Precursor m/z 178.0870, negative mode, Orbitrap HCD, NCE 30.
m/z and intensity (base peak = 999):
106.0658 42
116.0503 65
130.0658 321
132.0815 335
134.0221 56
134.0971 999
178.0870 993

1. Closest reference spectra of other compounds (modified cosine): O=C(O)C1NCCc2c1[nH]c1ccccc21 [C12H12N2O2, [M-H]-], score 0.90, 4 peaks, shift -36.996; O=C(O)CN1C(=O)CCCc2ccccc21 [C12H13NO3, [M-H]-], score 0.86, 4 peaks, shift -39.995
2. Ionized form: [M-H]-
3. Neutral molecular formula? C10H13NO2
4. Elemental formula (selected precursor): C10H12NO2-
5. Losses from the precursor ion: CO2 (carbon dioxide) to 134.0971; CH2O2 (formic acid (or H2O + CO)) to 132.0815
6. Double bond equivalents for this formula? 5
7. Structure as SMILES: Cc1cccc(C)c1NCC(=O)O
